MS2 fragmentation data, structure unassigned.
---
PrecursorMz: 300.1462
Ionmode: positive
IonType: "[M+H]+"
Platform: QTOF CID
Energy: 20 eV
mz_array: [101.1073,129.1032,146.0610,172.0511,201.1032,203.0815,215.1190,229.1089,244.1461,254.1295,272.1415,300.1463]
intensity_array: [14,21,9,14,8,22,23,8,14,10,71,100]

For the [M+H]+ case the neutral comes to 300.1462 - 1.0073 = 299.1389 Da.
26 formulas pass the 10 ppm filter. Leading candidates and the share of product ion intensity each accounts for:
C7H19ClFN9O +1.4 ppm, 90%
C12H18FN5O3 -1.5 ppm, 76%
C15H17N5O2 +2.3 ppm, 100%
C10H18ClN9 +5.2 ppm, 75%
C10H17F4N5O +6.7 ppm, 89%
Fragment-based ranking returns C15H17N5O2; error = +2.3 ppm, RDBE = 10.
Assigned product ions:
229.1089 C12H13N4O+, loss of C3H5NO
172.0511 C9H6N3O+, loss of C6H12N2O
129.1032 C6H13N2O+, loss of C9H5N3O
101.1073 C5H13N2+, loss of C10H5N3O2
Substructures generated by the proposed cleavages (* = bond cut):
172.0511 *C(=O)c1nn[nH]c1-c1ccccc1
129.1032 *N1CCCN(C)C(=O)C1
It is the C15H17N5O2 compound drawn as CN1CCCN(C(=O)c2nn[nH]c2-c2ccccc2)CC1=O.
